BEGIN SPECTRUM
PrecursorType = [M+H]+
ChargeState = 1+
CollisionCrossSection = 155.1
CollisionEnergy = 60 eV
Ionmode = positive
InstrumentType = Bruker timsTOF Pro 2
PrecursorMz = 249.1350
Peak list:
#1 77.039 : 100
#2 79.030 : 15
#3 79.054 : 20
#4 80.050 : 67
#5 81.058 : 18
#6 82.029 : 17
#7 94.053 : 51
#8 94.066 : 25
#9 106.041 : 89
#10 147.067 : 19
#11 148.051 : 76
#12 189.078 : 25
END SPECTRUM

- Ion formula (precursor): C12H17N4O2+
- What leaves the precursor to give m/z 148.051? C5H11NO
- What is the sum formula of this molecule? C12H16N4O2
- Determine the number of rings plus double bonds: 7
- Annotated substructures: amide; methoxy; primary amine; pyrrolidine; pyrimidine
- Molecular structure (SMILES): c1nc(OC)cc(C(=O)N2CC3CCC3(N)C2)n1
